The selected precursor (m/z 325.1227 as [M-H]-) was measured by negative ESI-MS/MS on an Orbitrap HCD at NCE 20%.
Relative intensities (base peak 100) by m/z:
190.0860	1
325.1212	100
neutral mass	326.1300
candidate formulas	C15H22N2O4S (-0.2 ppm), C23H18O2 (-2.2 ppm), C16H18N6S (-4.3 ppm), C18H21F3S (-5.0 ppm); 25 CHNOPSFCl formulas within 5 ppm
formula	C15H22N2O4S
precursor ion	C15H21N2O4S-
smiles	CC(C)(C)NS(=O)(=O)c1ccc(NC(=O)C2CCCO2)cc1
